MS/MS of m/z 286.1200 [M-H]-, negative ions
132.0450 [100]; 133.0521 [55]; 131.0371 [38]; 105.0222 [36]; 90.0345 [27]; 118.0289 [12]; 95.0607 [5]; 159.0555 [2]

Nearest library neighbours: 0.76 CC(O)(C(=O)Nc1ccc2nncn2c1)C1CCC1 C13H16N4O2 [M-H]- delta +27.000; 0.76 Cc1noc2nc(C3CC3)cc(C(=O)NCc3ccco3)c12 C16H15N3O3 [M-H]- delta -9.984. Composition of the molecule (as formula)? C15H17N3O3. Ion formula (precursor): C15H16N3O3-. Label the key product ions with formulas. 133.0521 C8H7NO-, 132.0450 C8H6NO-, 131.0371 C8H5NO-, 118.0289 C7H4NO-, 105.0222 C6H3NO-, 95.0607 C5H7N2-, 90.0345 C6H4N-. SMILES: Cc1cc(CN2CCOc3c(C(=O)O)cccc32)n(C)n1. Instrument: Bruker timsTOF Pro 2. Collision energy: 60 eV. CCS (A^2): 180.3.
